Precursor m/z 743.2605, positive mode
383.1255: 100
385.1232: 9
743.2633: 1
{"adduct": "[2M+Na]+", "formula": "C18H21ClN4O2", "instrument": "Bruker timsTOF Pro 2", "collision_energy": "stepped 20/40/60 eV", "ccs": "266.8"}
